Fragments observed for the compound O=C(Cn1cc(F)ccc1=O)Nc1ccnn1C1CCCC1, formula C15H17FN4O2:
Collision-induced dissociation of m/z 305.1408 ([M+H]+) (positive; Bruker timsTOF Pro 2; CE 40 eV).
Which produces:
84.056 [15] [C3H6N3+] | 96.025 [2] [C5H3FN+] | 98.040 [44] [C5H5FN+] | 126.036 [100] [C6H5FNO+] | 152.119 [3] [C8H14N3+] | 154.030 [51] [C7H5FNO2+]
